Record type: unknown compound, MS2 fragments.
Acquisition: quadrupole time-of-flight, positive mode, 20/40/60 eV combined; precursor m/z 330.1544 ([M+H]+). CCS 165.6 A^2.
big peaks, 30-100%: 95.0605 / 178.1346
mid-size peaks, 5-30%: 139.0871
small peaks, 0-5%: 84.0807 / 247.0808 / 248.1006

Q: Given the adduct [M+H]+, what is the neutral mass? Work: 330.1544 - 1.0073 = 329.1471 Da.
Of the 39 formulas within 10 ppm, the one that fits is C14H18F3N5O (+2.4 ppm, RDBE 7).
Taking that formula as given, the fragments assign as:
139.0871 C7H11N2O+, loss of C7H8F3N3
95.0605 C5H7N2+, loss of C9H12F3N3O
84.0807 C5H10N+, loss of C9H9F3N4O; tetrahydropyridinium (piperidine type)
Observed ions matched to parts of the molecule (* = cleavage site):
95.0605 *Cc1ccnn1C
84.0807 *C1CCCCN1*
The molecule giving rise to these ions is Cn1nccc1CN1CCCCC1c1nnc(CC(F)(F)F)o1 (C14H18F3N5O).
